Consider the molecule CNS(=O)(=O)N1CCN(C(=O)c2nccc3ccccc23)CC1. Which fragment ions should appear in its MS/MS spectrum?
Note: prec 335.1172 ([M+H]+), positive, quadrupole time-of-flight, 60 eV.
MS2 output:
strong (>30%): 128.050 [C9H6N+]
medium (5-30%): 101.039 155.061 [C10H7N2+]
weak (<5%): 77.039 [C6H5+] 199.087 [C12H11N2O+]
CCS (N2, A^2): 168.6
